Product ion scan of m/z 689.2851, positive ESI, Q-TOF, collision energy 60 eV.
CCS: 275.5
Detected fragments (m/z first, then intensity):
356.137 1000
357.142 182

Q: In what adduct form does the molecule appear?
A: [2M+Na]+
Q: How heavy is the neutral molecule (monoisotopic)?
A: 333.1477
Q: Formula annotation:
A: C20H19N3O2
Q: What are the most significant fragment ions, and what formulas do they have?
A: 356.137 C20H19N3NaO2+
